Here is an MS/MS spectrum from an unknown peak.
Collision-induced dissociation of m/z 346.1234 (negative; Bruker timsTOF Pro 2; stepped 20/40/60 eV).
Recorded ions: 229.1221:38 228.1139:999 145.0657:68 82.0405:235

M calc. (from [M-H]-): 346.1234 + 1.0073 = 347.1307 Da
There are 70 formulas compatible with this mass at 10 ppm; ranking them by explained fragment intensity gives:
C15H15F2N7O +0.2 ppm, 100%
C17H18F5NO -0.5 ppm, 100%
C17H21N3O3S +0.9 ppm, 100%
C18H14FN7 +3.5 ppm, 100%
Both C17H21N3O3S and C18H14FN7 annotate the same product ions, yet the formula is C17H21N3O3S (+0.9 ppm, RDBE 9).
Candidate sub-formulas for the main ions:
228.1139 C13H14N3O-, loss of C4H6O2S
145.0657 C10H9O-, loss of C7H11N3O2S
82.0405 C3H4N3-, loss of C14H16O3S
Substructure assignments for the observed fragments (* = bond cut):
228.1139 *n1nccc1NC(=O)CCc1cccc(C)c1
145.0657 *C(=O)CCc1cccc(C)c1
82.0405 *Nc1ccnn1*
The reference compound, C1CC(n2nccc2NC(=O)CCc2cccc(C)c2)CS1(=O)=O, has the formula C17H21N3O3S.
